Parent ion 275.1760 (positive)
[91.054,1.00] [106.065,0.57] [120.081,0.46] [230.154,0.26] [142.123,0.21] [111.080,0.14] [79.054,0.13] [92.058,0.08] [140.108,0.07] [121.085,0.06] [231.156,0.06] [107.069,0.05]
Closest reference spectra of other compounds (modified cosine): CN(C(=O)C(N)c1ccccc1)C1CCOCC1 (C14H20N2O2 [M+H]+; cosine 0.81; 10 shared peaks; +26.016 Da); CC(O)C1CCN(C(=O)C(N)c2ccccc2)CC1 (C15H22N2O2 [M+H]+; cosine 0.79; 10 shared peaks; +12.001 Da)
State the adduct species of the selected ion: [M+H]+
Neutral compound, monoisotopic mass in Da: 274.1681
Which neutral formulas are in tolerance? C16H22N2O2 (+2.2 ppm), C11H23ClN6 (+5.3 ppm), C11H22F4N2O (+6.9 ppm); 8 CHNOPSFCl formulas within 10 ppm
Best-fit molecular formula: C16H22N2O2
Which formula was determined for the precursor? C16H23N2O2+
Major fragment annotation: 230.154 C15H20NO+; 142.123 C8H16NO+; 140.108 C8H14NO+; 120.081 C8H10N+; 111.080 C7H11O+; 106.065 C7H8N+; 91.054 C7H7+; 79.054 C6H7+
double_bond_equivalents: 7
Q: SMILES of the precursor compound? NC(C(=O)N1CCC2OCCCC2C1)c1ccccc1
Instrument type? Bruker timsTOF Pro 2
Which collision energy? 40 eV
Collision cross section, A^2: 165.8
